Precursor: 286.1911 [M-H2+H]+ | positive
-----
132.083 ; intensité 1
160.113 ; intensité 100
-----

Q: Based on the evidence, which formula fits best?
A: C17H25N3O
Q: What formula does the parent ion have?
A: C17H24N3O+
Q: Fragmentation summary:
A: 160.113 C11H14N+
Q: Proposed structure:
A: CC1(C)CNC(=O)C1NCC1CCCN1c1ccccc1
Q: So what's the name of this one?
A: 4,4-dimethyl-3-({[(2S)-1-phenylpyrrolidin-2-yl]methyl}amino)pyrrolidin-2-one
Q: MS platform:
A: Bruker timsTOF Pro 2
Q: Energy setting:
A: 20 eV
Q: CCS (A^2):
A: 162.9
